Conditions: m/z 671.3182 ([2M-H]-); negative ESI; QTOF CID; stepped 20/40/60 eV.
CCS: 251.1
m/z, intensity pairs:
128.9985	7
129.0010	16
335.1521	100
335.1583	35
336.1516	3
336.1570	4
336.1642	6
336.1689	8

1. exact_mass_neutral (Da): 336.1620
2. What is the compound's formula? C16H24N4O2S
3. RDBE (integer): 7
4. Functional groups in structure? amide; thioether
5. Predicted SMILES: CC(Sc1n[nH]c(=O)n1C)C(=O)NC12CC3CC(CC(C3)C1)C2
